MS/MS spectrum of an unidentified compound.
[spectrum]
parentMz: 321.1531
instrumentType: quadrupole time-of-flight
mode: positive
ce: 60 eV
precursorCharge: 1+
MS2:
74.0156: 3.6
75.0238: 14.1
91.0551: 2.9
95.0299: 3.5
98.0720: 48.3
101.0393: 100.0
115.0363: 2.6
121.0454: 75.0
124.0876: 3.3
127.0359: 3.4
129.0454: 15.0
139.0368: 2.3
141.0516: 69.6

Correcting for [M+H]+, the parent compound comes out at 321.1531 - 1.0073 = 320.1458 Da.
Mass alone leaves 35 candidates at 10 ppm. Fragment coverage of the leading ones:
C11H16N10O2 +0.2 ppm, 77%
C16H18F2N4O +3.0 ppm, 100%
C16H21FN4S -4.0 ppm, 77%
C19H17FN4 +6.6 ppm, 77%
C9H15F3N10 +7.8 ppm, 96%
Most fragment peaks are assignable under C16H18F2N4O, so it is kept (+3.0 ppm, RDBE 9).
Peak-by-peak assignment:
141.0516 C8H7F2+, loss of C8H12N4O
127.0359 C7H5F2+, loss of C9H14N4O
98.0720 C4H8N3+, loss of C12H11F2NO
Structural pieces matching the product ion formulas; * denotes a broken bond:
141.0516 *C(C)c1c(F)cccc1F
127.0359 *C(*)c1c(F)cccc1F
98.0720 *n1nc(C)nc1C
Answer: C16H18F2N4O, Cc1nc(C)n(C2CN(C(=O)C(C)c3c(F)cccc3F)C2)n1
